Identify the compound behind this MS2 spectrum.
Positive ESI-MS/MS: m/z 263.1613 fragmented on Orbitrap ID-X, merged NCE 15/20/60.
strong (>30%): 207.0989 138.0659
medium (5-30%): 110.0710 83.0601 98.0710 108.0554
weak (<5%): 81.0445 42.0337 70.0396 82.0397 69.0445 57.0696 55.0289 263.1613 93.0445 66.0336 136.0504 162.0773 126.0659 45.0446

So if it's [M+H]+, the molecule itself is 263.1613 - 1.0073 = 262.1540 Da.
A 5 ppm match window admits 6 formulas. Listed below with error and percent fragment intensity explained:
C12H18N6O -0.7 ppm, 100%
C12H26N2S2 +1.1 ppm, 51%
C14H21F3O -1.6 ppm, 40%
Annotation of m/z 138.0659 as C6H8N3O+ requires C12H18N6O; C12H26N2S2 cannot supply it.
The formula C12H18N6O best accounts for the observed fragments, at -0.7 ppm and RDBE 7.
Fragment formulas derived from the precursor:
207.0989 C8H11N6O+, loss of butene (C4H8)
138.0659 C6H8N3O+, loss of C6H11N3
110.0710 C5H8N3+, loss of C7H11N3O
108.0554 C5H6N3+, loss of C7H13N3O
98.0710 C4H8N3+, loss of C8H11N3O
83.0601 C4H7N2+, loss of C8H12N4O
81.0445 C4H5N2+, loss of C8H14N4O
It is N-(1-tert-butyl-3-methyl-1H-pyrazol-5-yl)-2-(1H-1,2,4-triazol-1-yl)acetamide, C12H18N6O; SMILES string c1(NC(=O)Cn2cncn2)cc(C)nn1C(C)(C)C.
